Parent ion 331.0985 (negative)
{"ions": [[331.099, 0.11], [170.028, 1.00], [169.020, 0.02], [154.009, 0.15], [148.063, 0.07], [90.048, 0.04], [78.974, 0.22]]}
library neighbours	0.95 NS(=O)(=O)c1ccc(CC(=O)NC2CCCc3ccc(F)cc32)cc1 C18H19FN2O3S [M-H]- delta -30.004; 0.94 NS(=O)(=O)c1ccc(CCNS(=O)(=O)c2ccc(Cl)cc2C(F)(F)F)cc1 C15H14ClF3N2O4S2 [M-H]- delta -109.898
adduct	[M-H]-
candidate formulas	C14H16N6O2S (+0.7 ppm), C12H18FN4O4P (+2.4 ppm), C17H18FN2O2P (-9.7 ppm); 79 CHNOPSFCl formulas within 10 ppm
formula	C14H16N6O2S
fragments	170.028 C7H8NO2S-; 148.063 C6H6N5-; 90.048 C7H6-; 78.974 HNO2S-
smiles	Cc1nc2ccc(NCCc3ccc(S(N)(=O)=O)cc3)nn2n1
instrument	Bruker timsTOF Pro 2
collision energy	20/40/60 eV combined
ccs	186.6
